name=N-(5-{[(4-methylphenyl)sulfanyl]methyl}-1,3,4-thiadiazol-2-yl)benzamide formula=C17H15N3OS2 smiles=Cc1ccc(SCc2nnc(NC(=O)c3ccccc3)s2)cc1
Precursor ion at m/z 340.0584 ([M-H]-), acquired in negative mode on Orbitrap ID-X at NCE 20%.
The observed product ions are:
1) 123.027 | 1.000 (C7H7S-)
2) 217.031 | 0.643 (C10H7N3OS-)
3) 306.070 | 0.123
4) 340.057 | 0.747 (C17H14N3OS2-)
